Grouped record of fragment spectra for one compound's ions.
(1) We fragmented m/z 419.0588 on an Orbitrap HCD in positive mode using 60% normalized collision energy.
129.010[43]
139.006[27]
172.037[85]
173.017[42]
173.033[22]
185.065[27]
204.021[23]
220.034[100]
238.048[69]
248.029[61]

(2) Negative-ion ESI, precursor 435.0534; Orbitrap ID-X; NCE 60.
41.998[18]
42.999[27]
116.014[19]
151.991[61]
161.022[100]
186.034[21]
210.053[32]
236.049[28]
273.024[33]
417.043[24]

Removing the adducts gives 436.0621 from 419.0588 as [M+H-H2O]+, 436.0607 from 435.0534 as [M-H]-.
- Provide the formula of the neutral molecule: C19H13BClF3N2O4
- Main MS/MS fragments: from the [M+H-H2O]+ precursor, 238.048 C12H7F3NO+
- Enter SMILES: O=C(Nc1ccc(Cl)cc1B(O)O)c1ccc(Oc2ccc(C(F)(F)F)cc2)nc1
- Known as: HSL-IN-1
